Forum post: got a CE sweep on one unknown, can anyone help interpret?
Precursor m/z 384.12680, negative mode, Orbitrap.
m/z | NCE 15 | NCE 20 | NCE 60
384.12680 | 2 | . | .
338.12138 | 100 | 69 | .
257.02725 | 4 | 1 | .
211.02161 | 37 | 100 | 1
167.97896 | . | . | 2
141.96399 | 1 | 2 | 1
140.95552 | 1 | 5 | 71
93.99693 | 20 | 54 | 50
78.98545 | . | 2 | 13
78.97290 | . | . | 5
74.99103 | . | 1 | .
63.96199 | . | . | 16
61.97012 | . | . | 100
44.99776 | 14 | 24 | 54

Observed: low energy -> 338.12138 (C12H24N3O4S2-) base peak; high energy -> 61.97012 (NOS-) base peak.
- Note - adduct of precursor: [M+HCOO]-
- Identify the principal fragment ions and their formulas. 338.12138 C12H24N3O4S2-, 211.02161 C5H11N2O3S2-, 140.95552 CH3NO3S2-, 78.98545 CH3O2S-, 63.96199 O2S-, 61.97012 NOS-
- Elemental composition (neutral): C12H25N3O4S2
- Molecular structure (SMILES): CCC(C)(C)CNC(=O)N1CCS(=O)(=NS(C)(=O)=O)CC1
